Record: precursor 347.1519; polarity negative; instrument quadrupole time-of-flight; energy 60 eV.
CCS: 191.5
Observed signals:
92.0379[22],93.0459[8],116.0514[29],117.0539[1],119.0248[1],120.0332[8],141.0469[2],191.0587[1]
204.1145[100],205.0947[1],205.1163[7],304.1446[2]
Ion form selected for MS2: [M-H]-. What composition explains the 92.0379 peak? C5H4N2-. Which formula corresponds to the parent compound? C20H20N4O2. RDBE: 13. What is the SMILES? O=C(Nc1ccc(C(=O)N2CCCCC2)nc1)c1cccc2cc[nH]c12.
